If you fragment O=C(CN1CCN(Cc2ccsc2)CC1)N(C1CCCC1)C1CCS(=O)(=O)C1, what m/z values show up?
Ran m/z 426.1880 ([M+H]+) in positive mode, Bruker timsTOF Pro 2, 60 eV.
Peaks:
{70.066, 23} [C4H8N+] {85.076, 31} [C4H9N2+] {97.011, 999} [C5H5S+] {97.077, 107} [C5H9N2+] {98.084, 58} [C5H10N2+] {99.007, 46} {111.027, 42} [C6H7S+] {152.054, 37} [C8H10NS+] {195.096, 134} [C10H15N2S+]
CCS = 199.1
